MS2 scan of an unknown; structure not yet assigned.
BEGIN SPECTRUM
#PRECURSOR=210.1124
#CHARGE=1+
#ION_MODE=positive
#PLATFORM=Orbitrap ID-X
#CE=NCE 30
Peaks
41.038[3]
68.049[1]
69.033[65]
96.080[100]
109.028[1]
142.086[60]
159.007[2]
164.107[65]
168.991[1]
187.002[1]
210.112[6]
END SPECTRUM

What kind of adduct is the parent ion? [M+H]+
Losses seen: CH2O2 (formic acid (or H2O + CO)) to 164.107
What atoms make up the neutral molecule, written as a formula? C11H15NO3
Structure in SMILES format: O=C(O)C1C2CCC(C2)N1C(=O)C1CC1
